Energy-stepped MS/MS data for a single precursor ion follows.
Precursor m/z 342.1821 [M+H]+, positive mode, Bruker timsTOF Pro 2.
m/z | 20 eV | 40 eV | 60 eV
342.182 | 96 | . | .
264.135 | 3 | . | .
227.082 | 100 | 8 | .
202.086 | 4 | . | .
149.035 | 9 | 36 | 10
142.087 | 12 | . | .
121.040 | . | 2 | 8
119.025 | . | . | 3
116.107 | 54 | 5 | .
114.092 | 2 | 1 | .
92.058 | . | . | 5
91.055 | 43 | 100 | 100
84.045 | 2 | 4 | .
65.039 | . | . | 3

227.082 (C13H11N2O2+) rules the low-energy spectrum, and 91.055 (C7H7+) rules the high-energy one.
Determine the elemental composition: C19H23N3O3
Structure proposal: CC1CN(C(=O)Nc2ccnc(OCc3ccccc3)c2)CCCO1
